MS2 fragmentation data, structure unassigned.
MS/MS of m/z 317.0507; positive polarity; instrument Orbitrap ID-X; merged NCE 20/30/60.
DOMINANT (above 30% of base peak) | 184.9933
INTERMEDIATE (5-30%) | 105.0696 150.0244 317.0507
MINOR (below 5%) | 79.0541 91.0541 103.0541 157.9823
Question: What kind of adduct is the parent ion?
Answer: [M+H]+
Question: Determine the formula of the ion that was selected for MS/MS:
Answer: C16H14ClN2OS+
Question: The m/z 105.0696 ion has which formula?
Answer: C8H9+
Question: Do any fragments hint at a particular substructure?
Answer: 91.0541 = benzyl/tropylium
Question: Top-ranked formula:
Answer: C16H13ClN2OS
Question: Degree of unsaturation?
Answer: 11
Question: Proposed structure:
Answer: O=C(CCc1ccccc1)Nc1nc2ccc(Cl)cc2s1
